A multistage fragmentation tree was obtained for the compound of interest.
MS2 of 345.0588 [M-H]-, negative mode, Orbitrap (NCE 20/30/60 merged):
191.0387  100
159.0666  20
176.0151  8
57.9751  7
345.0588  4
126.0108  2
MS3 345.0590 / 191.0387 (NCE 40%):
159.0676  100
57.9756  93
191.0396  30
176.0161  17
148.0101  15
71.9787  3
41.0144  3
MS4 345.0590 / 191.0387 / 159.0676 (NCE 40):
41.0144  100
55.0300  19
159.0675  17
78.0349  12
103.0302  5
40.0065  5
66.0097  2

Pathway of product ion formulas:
C14H13N6OS2-, minus C6H6N2OS gives C8H7N4S-, minus S gives C8H7N4-
Question: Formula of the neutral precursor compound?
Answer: C14H14N6OS2
Question: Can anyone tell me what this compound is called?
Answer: N-[4-({[4-methyl-5-(pyridin-4-yl)-4H-1,2,4-triazol-3-yl]sulfanyl}methyl)-1,3-thiazol-2-yl]acetamide
Question: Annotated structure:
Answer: CC(=O)Nc1nc(CSc2nnc(-c3ccncc3)n2C)cs1
